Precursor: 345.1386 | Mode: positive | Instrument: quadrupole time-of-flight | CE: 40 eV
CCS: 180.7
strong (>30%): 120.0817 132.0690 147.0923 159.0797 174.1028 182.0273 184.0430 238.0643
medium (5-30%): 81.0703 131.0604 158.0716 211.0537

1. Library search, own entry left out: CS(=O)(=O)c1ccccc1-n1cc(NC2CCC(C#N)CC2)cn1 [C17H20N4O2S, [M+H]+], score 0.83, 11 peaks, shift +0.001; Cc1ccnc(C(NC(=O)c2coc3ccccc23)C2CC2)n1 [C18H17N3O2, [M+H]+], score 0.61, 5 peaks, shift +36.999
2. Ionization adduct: [M+H]+
3. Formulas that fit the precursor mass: C17H20N4O2S (+1.8 ppm), C11H22F2N4O4S (-4.8 ppm), C14H24N4O2S2 (-8.0 ppm); 72 CHNOPSFCl formulas within 10 ppm
4. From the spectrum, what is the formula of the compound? C17H20N4O2S
5. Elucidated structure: CS(=O)(=O)c1ccccc1-n1cc(NC2CCCC(C#N)C2)cn1
